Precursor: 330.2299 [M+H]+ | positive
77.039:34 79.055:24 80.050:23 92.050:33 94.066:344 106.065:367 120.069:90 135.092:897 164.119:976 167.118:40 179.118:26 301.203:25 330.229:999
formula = C18H27N5O
fragments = 164.119 C9H14N3+; 135.092 C8H11N2+; 106.065 C7H8N+
smiles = CN(C)c1cccc(CNCC2CCCOC2c2ccnn2C)n1
instrument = Bruker timsTOF Pro 2
collision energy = 20/40/60 eV combined
